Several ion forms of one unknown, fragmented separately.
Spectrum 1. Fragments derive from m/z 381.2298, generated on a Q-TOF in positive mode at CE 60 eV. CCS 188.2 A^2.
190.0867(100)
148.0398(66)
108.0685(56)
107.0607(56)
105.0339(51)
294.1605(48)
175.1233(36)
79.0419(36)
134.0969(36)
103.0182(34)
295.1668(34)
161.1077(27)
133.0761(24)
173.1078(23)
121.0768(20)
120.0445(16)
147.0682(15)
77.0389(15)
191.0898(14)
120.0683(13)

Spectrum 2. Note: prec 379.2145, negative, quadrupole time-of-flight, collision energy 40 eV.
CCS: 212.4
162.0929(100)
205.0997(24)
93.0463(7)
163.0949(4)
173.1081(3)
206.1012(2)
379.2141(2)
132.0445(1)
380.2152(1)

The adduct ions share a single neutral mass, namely 380.2225 from 381.2298 as [M+H]+; 380.2218 from 379.2145 as [M-H]-.
What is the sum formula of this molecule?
C22H28N4O2
Peak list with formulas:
from the [M-H]- precursor, 205.0997 C11H13N2O2-; 162.0929 C10H12NO-; 93.0463 C5H5N2-
Give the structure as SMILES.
CC(C)NC(=O)c1ccc(C(=O)NCC2CCN(c3ccncc3)CC2)cc1
